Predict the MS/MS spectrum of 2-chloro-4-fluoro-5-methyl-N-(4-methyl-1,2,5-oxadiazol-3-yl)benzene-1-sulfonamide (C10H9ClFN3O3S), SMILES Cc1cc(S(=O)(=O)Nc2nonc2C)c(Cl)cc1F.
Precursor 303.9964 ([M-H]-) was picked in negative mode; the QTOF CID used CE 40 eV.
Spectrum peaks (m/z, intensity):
{"masses": [246.9750, 222.9663, 222.9624, 206.9700, 183.0127, 147.0363, 143.0075, 98.9313],
 "heights": [38, 5, 4, 67, 8, 7, 100, 12],
 "assignment": ["", "", "", "C7H5ClFO2S-", "", "", "C7H5ClF-", ""]}
